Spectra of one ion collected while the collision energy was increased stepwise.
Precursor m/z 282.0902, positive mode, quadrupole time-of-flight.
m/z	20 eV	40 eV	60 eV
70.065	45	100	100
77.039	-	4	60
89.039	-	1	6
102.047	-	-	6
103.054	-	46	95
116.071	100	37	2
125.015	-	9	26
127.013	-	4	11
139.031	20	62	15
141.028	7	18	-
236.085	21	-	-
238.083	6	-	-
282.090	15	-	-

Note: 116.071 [C5H10NO2+] is the top peak at low CE, replaced by 70.065 [C4H8N+] once the energy is high.
Adduct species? [M+H-H2O]+
Note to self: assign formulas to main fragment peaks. 116.071 C5H10NO2+, 77.039 C6H5+, 70.065 C4H8N+
Q: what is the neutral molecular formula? C12H17N3O4S
Please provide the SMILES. CNS(=O)(=O)c1ccc(C(=O)NCCCC(N)=O)cc1
Known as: 4-{[4-(methylsulfamoyl)phenyl]formamido}butanamide
